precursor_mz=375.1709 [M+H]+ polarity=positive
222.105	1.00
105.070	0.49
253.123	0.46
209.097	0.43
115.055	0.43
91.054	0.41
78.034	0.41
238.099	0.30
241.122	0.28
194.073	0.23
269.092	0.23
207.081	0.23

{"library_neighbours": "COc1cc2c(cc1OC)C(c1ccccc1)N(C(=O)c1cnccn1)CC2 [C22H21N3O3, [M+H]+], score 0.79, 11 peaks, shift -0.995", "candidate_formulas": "C23H22N2O3 (+1.6 ppm), C13H20F2N8O3 (+2.6 ppm), C11H22F4N8S (+3.2 ppm), C14H28ClFN2O6 (+4.4 ppm), C12H28ClFN6O2S (-8.2 ppm); 93 CHNOPSFCl formulas within 10 ppm", "formula": "C23H22N2O3", "diagnostic_ions": "91.054 = benzyl/tropylium", "smiles": "COc1cc2c(cc1OC)C(c1ccccc1)N(C(=O)c1ccccn1)CC2", "instrument": "Bruker timsTOF Pro 2", "collision_energy": "40 eV", "ccs": "194.1"}
